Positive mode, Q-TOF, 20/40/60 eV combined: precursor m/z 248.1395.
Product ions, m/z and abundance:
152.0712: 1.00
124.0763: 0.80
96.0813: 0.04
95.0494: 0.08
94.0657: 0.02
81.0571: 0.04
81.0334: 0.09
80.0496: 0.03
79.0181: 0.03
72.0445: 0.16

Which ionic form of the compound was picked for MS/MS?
[M+H]+
Which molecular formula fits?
C13H17N3O2
Tentative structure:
Cc1cc(C)n(Cc2ccc(C(=O)N(C)C)o2)n1
Which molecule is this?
5-[(3,5-dimethyl-1H-pyrazol-1-yl)methyl]-N,N-dimethylfuran-2-carboxamide
